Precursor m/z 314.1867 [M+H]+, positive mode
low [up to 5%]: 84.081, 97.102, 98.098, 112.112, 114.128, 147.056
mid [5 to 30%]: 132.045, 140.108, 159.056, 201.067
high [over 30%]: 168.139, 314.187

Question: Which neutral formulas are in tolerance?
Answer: C18H23N3O2 (+1.3 ppm), C8H24FN9OS (-4.6 ppm), C17H28ClNO2 (-4.6 ppm), C13H29FNO4P (-7.7 ppm), C11H28FN5S2 (+7.7 ppm); 26 CHNOPSFCl formulas within 10 ppm
Question: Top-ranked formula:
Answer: C18H23N3O2
Question: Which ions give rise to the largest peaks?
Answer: 201.067 C11H9N2O2+; 168.139 C10H18NO+; 140.108 C8H14NO+
Question: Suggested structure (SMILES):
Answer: CC1CCCN(C(=O)CCn2ncc(=O)c3ccccc32)CC1
Question: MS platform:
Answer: Bruker timsTOF Pro 2
Question: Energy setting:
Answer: stepped 20/40/60 eV
Question: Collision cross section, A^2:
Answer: 174.5
